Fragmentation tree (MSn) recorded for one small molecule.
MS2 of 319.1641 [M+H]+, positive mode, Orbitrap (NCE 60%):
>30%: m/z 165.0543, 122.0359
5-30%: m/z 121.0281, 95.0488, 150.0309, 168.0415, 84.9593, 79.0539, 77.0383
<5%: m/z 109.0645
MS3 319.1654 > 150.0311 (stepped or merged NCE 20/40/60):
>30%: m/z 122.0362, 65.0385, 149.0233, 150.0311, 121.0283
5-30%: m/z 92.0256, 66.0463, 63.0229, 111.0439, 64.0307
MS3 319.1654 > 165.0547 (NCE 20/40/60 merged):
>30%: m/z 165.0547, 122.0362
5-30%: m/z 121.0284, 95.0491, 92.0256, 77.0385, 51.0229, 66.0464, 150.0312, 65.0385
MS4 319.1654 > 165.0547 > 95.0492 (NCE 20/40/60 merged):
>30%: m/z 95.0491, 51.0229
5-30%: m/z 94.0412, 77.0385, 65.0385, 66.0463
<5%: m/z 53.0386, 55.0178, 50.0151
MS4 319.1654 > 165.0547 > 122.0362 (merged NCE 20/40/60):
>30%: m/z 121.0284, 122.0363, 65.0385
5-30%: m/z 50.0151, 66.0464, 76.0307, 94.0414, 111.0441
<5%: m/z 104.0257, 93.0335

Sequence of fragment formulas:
C17H23N2O4+ -(C9H17N2O)-> C8H6O3+
C17H23N2O4+ -(C8H14N2O)-> C9H9O3+ -(C3H2O2)-> C6H7O+
C17H23N2O4+ -(C8H14N2O)-> C9H9O3+ -(C2H3O)-> C7H6O2+
formula: C17H22N2O4
smiles: COc1cccc(C(=O)N2CCC3(CC2)CNC(=O)C3)c1OC
